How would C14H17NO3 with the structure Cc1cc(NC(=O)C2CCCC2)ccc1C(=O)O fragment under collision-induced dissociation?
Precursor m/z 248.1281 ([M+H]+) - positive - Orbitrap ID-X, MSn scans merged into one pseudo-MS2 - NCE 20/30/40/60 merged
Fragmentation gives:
(66.0463 m/z, 27.9)
(69.0697 m/z, 67.3)
(91.0541 m/z, 17.3)
(93.0572 m/z, 100.0)
(108.0807 m/z, 90.3)
(152.0706 m/z, 22.2)
(230.1175 m/z, 28.2)
(248.1279 m/z, 94.4)
